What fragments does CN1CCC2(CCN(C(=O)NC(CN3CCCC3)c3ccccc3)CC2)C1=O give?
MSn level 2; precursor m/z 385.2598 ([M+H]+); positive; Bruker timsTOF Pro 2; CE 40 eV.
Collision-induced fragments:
[152.108, 26] = C9H14NO+; [167.119, 39] = C9H15N2O+; [169.134, 367] = C9H17N2O+; [174.129, 999] = C12H16N+; [194.130, 60] = C10H16N3O+; [195.115, 67]; [217.134, 356] = C13H17N2O+; [314.188, 100] = C18H24N3O2+
